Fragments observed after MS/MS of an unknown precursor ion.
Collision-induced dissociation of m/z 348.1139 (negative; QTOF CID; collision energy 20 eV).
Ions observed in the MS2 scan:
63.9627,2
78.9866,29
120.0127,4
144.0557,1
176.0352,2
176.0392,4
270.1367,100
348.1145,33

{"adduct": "[M-H]-", "formula": "C15H19N5O3S", "groups": "amide; sulfonamide; pyridine; pyrrolidine; pyrazole", "smiles": "N1(S(C)(=O)=O)CCCC1C(=O)NCc1ccnc(-n2cccn2)c1"}
